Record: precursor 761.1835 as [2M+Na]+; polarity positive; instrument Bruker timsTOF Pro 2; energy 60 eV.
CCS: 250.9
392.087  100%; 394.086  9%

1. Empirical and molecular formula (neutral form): C13H18F3N3O4S
